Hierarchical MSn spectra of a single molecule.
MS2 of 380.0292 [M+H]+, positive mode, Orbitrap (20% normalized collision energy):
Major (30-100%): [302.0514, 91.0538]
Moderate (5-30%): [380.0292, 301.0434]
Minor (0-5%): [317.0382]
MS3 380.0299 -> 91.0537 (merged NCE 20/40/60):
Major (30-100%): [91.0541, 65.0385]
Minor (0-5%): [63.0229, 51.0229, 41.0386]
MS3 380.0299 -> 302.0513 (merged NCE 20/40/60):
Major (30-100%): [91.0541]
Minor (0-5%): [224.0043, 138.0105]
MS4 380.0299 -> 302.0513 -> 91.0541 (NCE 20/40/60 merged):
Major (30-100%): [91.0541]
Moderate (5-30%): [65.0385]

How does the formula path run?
C16H15ClN3O2S2+ -(C9H8ClN3O2S2)-> C7H7+
C16H15ClN3O2S2+ -(CH2O2S)-> C15H13ClN3S+ -(C8H6ClN3S)-> C7H7+
formula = C16H14ClN3O2S2
smiles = CS(=O)(=O)n1nc(-c2ccc(Cl)cc2)nc1SCc1ccccc1
